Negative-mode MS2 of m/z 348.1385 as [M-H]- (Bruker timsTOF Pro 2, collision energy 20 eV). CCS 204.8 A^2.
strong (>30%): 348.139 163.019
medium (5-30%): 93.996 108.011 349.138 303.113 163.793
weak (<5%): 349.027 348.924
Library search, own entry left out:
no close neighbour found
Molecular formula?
C17H23N3O3S
What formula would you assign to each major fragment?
163.019 C4H7N2O3S-; 93.996 CH4NO2S-
Q: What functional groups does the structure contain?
sulfonamide; urea; benzene ring; pyrrolidine
Connectivity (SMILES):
CNS(=O)(=O)CCNC(=O)N1C2C=C(c3ccccc3)CC1CC2
Identify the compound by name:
N-[2-(methylsulfamoyl)ethyl]-3-phenyl-8-azabicyclo[3.2.1]oct-2-ene-8-carboxamide
